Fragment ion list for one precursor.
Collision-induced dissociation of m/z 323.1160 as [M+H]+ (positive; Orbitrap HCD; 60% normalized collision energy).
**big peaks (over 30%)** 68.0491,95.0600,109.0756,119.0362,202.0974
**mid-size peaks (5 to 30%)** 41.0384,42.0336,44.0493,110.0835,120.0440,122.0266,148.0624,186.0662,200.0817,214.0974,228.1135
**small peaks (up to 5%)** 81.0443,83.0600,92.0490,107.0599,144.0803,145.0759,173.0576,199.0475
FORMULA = C14H18N4O3S
SMILES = CS(=O)(=O)NCCn1nc(C2CC2)n(-c2ccccc2)c1=O
